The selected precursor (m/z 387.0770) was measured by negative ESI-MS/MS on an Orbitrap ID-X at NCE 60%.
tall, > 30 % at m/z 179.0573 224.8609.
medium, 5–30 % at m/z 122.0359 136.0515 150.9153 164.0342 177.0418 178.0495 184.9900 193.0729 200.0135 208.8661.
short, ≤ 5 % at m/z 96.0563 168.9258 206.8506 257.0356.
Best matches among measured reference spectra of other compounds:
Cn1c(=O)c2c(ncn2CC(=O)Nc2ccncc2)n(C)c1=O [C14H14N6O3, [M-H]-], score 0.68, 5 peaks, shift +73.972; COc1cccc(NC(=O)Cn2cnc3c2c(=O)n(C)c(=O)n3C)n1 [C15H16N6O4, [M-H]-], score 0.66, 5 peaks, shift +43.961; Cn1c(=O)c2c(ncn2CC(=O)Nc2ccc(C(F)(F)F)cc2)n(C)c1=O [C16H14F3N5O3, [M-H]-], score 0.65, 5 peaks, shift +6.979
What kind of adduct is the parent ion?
[M-H]-
Which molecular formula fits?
C17H16N4O5S
What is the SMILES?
Cn1c(=O)c2c(nc(S(C)(=O)=O)n2C)n(CC#Cc2cccc(O)c2)c1=O
